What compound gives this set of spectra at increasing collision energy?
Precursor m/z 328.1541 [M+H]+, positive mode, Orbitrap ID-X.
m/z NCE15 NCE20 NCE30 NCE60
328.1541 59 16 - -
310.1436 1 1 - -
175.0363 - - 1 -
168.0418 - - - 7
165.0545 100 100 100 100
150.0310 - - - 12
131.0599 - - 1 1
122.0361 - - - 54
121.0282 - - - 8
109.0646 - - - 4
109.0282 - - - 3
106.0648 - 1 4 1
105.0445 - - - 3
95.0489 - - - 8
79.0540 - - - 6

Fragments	165.0545 C9H9O3+, 150.0310 C8H6O3+, 122.0361 C7H6O2+
Formula	C19H21NO4
Smiles	COc1cccc(C(=O)NCC2Cc3ccccc3CO2)c1OC
